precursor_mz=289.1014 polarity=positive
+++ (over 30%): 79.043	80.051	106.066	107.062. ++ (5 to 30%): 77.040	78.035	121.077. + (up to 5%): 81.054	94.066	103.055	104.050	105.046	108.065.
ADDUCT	[M+H]+
NEUTRAL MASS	288.0932
CANDIDATE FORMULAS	C10H19F3N2S2 (-0.2 ppm), C12H17FN2O3S (-0.9 ppm), C15H16N2O2S (+3.0 ppm), C20H13FO (-3.2 ppm); 43 CHNOPSFCl formulas within 10 ppm
FORMULA	C15H16N2O2S
FRAGMENTS	121.077 C7H9N2+; 107.062 C6H7N2+; 106.066 C7H8N+; 103.055 C8H7+; 94.066 C6H8N+; 80.051 C5H6N+; 78.035 C5H4N+; 77.040 C6H5+
DIAGNOSTIC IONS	77.040 = phenyl
RDBE	9
NAME	4-ethenyl-N-[1-(pyridin-3-yl)ethyl]benzene-1-sulfonamide
SMILES	C=Cc1ccc(S(=O)(=O)NC(C)c2cccnc2)cc1
INSTRUMENT	Bruker timsTOF Pro 2
COLLISION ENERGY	60 eV
CCS	170.4
